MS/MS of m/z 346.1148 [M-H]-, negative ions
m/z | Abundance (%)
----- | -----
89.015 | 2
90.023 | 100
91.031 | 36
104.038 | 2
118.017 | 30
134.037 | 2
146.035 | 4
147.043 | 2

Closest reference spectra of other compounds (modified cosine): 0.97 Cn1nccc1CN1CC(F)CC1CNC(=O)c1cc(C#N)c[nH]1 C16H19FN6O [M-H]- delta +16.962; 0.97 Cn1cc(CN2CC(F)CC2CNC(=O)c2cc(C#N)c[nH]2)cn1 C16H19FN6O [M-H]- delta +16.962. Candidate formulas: C11H21F3N3O4P (-0.3 ppm), C16H18FN5OS (+1.3 ppm), C11H21N7O2S2 (+6.5 ppm); 69 CHNOPSFCl formulas within 10 ppm. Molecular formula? C16H18FN5OS. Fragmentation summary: 146.035 C7H4N3O-. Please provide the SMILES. N1(Cc2csc(C)n2)CC(F)CC1CNC(=O)c1cc(C#N)c[nH]1. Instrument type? Bruker timsTOF Pro 2. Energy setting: 60 eV. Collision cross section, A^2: 184.2.
